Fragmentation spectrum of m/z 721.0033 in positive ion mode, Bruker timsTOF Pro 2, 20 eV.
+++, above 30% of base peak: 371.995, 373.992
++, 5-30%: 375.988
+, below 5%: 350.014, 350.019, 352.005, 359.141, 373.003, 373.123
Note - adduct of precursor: [2M+Na]+
Molecular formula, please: C12H13Cl2N3O3S
